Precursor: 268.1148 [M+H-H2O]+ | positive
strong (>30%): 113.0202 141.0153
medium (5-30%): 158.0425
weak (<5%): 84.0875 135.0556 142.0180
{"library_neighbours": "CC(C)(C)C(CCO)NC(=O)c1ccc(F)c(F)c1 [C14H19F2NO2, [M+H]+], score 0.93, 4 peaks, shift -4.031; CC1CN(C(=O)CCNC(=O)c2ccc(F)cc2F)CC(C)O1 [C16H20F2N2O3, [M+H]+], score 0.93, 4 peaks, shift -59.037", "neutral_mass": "285.1176", "formula": "C14H17F2NO3", "fragments": "158.0425 C7H6F2NO+, 141.0153 C7H3F2O+, 113.0202 C6H3F2+", "smiles": "CCC(CC)(CNC(=O)c1cc(F)cc(F)c1)C(=O)O", "instrument": "Bruker timsTOF Pro 2", "collision_energy": "40 eV", "ccs": "163.2"}
